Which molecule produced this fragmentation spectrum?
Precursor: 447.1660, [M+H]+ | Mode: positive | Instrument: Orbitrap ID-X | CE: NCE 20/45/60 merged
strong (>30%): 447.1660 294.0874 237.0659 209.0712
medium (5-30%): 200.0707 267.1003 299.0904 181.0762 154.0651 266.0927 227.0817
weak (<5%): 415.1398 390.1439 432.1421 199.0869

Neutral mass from [M+H]+: 447.1660 - 1.0073 = 446.1587 Da.
Tolerance 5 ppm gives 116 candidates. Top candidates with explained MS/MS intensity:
C22H24F2N4O2S -0.2 ppm, 100%
C24H22N4O5 -0.7 ppm, 100%
C19H23ClN8O3 +1.3 ppm, 100%
C18H23N8O4P +1.6 ppm, 100%
Fragment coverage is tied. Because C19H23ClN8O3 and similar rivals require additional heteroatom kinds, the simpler C24H22N4O5 is chosen (-0.7 ppm; RDBE 16).
Here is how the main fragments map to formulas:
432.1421 C23H20N4O5+, loss of a methyl radical (CH3)
415.1398 C23H19N4O4+, loss of methanol (CH4O)
294.0874 C16H12N3O3+, loss of C8H11NO2
266.0927 C15H12N3O2+, loss of C9H11NO3
237.0659 C14H9N2O2+, loss of C10H14N2O3
Record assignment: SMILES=n1cc(C(=O)Nc2ccc(OC)cc2OC)cc2c(=O)n(C)c(=O)n(-c3ccc(C)cc3)c12; formula=C24H22N4O5
